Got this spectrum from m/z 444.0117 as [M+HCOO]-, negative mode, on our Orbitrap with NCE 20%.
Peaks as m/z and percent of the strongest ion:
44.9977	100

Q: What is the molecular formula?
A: C16H18BrNO4S
Q: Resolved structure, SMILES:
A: N1(C(=O)C2CC23CCS(=O)(=O)CC3)CCOc2c(Br)cccc21
